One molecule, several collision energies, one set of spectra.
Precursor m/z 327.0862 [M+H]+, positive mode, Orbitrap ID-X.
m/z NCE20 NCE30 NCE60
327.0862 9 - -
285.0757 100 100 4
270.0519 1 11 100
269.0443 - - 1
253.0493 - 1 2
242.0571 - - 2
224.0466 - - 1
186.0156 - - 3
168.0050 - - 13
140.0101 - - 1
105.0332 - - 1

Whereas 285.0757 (C16H13O5+) is the most intense fragment under gentle conditions, 270.0519 (C15H10O5+) prevails under harsh ones.
Formula: C18H14O6
Class: Phenylpropanoids and polyketides > Flavonoids
Smiles: CC(=O)Oc1cc(O)c2c(=O)cc(-c3ccccc3)oc2c1OC
